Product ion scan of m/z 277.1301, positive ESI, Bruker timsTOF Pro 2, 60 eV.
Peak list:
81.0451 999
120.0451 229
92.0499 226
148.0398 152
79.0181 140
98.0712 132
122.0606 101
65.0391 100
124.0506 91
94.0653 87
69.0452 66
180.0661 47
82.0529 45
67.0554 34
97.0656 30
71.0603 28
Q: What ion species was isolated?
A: [M+H]+
Q: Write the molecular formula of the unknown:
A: C13H16N4O3
Q: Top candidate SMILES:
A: COC(=O)c1c(C)[nH]c(C(=O)Nc2c[nH]nc2C)c1C
